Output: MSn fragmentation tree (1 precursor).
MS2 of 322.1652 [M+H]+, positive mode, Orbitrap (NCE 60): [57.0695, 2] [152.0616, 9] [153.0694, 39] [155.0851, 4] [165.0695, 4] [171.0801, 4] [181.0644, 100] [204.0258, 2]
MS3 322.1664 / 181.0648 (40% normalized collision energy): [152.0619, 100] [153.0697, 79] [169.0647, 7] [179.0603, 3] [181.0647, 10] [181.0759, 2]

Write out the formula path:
C18H20N5O+, minus C5H11N5 gives C13H9O+
1. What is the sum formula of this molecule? C18H19N5O
2. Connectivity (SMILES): CCCCn1nnc(NC(=O)c2ccc(-c3ccccc3)cc2)n1
